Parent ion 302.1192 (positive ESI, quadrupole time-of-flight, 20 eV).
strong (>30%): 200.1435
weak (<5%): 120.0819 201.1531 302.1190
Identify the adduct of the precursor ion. [M+Na]+. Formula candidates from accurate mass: C12H22FNO3S (-1.7 ppm), C15H21NO2S (+2.4 ppm), C10H16F3N5O (-2.6 ppm), C12H20ClF2N3 (-5.0 ppm), C7H18ClN9O (-8.3 ppm); 13 CHNOPSFCl formulas within 10 ppm. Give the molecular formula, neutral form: C15H21NO2S. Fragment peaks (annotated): 200.1435 C14H18N+; 120.0819 C8H10N+. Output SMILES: CS(=O)(=O)Cc1ccccc1NCC1CC2CC2C1. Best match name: N-({bicyclo[3.1.0]hexan-3-yl}methyl)-2-(methanesulfonylmethyl)aniline.
